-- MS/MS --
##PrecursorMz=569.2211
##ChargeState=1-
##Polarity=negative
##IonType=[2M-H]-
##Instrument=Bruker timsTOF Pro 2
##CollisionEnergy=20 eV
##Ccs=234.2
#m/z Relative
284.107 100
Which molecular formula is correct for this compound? C12H19N3O3S.
